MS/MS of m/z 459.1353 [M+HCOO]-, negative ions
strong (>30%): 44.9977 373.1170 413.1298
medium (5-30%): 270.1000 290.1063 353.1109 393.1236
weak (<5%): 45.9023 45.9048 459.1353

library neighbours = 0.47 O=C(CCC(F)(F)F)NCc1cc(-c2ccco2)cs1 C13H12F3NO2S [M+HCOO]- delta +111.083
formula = C17H20F6N2O3
fragments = 413.1298 C17H19F6N2O3-, 393.1236 C17H18F5N2O3-, 373.1170 C17H17F4N2O3-, 353.1109 C17H16F3N2O3-
class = Benzene and substituted derivatives / Benzoic acids and derivatives
smiles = O=C(NCC1CCCCN1)c1cc(OCC(F)(F)F)ccc1OCC(F)(F)F
name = flecainide
instrument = Orbitrap ID-X
collision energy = NCE 15
